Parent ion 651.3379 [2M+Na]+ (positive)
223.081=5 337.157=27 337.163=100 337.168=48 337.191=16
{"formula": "C17H22N4O2", "fragments": "337.163 C17H22N4NaO2+", "instrument": "Bruker timsTOF Pro 2", "collision_energy": "60 eV", "ccs": "240.6"}
